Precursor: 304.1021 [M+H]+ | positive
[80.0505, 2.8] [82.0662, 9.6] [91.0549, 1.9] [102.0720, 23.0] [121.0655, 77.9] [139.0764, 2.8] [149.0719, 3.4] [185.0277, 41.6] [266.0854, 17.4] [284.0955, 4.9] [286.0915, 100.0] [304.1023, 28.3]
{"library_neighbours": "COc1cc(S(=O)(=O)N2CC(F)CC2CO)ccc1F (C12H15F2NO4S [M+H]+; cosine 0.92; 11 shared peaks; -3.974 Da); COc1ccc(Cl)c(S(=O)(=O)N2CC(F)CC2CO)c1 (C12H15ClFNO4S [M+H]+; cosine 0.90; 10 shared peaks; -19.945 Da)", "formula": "C13H18FNO4S", "smiles": "O(CC)c1cccc(S(=O)(=O)N2CC(F)CC2CO)c1", "instrument": "Bruker timsTOF Pro 2", "collision_energy": "20 eV", "ccs": "164.1"}
